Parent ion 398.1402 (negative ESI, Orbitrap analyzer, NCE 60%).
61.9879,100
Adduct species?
[M+Cl]-
Proposed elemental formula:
C17H22FN5O3
SMILES:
N(C(=O)N1CC(C)OC(CO)C1)c1nnn(Cc2cccc(F)c2)c1C
